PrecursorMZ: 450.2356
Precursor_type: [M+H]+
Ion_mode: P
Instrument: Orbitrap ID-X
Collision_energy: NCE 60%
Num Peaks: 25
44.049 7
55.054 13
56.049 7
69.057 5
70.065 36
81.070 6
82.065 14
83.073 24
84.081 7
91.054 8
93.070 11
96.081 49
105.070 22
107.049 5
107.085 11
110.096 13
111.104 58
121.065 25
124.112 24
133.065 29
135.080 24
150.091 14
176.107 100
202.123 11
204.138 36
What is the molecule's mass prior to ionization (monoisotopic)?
449.2290
Precursor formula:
C24H31F3N3O2+
Which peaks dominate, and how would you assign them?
204.138 C13H18NO+; 176.107 C11H14NO+; 135.080 C9H11O+; 133.065 C9H9O+; 121.065 C8H9O+; 111.104 C7H13N+; 96.081 C6H10N+; 70.065 C4H8N+
Fragment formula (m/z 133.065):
C9H9O+
If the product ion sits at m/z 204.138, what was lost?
C11H13F3N2O
State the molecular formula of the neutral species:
C24H30F3N3O2
In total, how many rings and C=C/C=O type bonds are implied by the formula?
10
Annotated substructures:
tertiary amine; benzene ring; pyridine; piperidine; trifluoromethyl
Structure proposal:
FC(F)(F)c1ccc(OC2CCN(C3CCN(CCOc4ccccc4)CC3)CC2)nc1
